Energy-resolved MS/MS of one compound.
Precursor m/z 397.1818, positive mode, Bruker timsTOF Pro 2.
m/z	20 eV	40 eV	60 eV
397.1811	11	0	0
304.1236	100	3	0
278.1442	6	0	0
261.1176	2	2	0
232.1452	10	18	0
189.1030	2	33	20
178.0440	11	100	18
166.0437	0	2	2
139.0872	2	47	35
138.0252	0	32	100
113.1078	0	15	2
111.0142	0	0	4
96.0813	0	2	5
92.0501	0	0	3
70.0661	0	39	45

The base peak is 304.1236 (C14H18N5OS+) when the collision energy is low and 138.0252 (C6H6N2S+) when it is high.
Question: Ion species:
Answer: [M+H]+
Question: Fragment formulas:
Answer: 304.1236 C14H18N5OS+; 232.1452 C13H18N3O+; 189.1030 C11H13N2O+; 178.0440 C8H8N3S+; 139.0872 C7H11N2O+; 138.0252 C6H6N2S+; 113.1078 C6H13N2+; 70.0661 C4H8N+
Question: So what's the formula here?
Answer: C20H24N6OS
Question: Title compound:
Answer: 3-(1-{[4-(1-methyl-1H-pyrazol-4-yl)-1,3-thiazol-2-yl]methyl}piperidin-4-yl)-1-phenylurea
Question: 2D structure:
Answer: Cn1cc(-c2csc(CN3CCC(NC(=O)Nc4ccccc4)CC3)n2)cn1
